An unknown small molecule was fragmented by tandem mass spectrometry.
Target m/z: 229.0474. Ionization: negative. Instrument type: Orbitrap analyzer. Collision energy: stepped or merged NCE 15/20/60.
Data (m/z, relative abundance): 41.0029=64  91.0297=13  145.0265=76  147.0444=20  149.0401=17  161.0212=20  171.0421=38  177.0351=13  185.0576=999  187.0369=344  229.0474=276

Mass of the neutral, [M-H]- basis: 229.0474 + 1.0073 = 230.0547 Da
Elemental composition C11H9F3O2 (-3.4 ppm, RDBE 6), picked from 11 formulas within 5 ppm.
Given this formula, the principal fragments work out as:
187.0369 C9H6F3O-, loss of C2H2O
185.0576 C10H8F3-, loss of carbon dioxide (CO2)
171.0421 C9H6F3-, loss of C2H2O2
145.0265 C7H4F3-, loss of C4H4O2
41.0029 C2HO-, loss of C9H7F3O
Verdict: O=C(O)C1(c2cccc(C(F)(F)F)c2)CC1 (formula C11H9F3O2).
